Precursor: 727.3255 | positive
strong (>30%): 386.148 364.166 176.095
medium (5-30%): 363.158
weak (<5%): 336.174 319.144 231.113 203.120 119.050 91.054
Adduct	[2M+H]+
Formula	C21H21N3O3
Fragments	364.166 C21H22N3O3+, 231.113 C13H15N2O2+, 203.120 C12H15N2O+
Smiles	O=C1CC(Nc2ccc(N3CCCC3=O)cc2)C(=O)N1Cc1ccccc1
Instrument	Bruker timsTOF Pro 2
Collision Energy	stepped 20/40/60 eV
Ccs	258.3
